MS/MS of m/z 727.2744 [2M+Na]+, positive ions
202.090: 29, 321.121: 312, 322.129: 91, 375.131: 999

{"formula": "C20H20N2O4", "fragments": "375.131 C20H20N2NaO4+, 321.121 C17H18N2NaO3+", "smiles": "c1(NC(=O)C2CC2C)cccc(C(=O)Nc2cccc(C(=O)OC)c2)c1", "instrument": "Bruker timsTOF Pro 2", "collision_energy": "60 eV", "ccs": "263.2"}
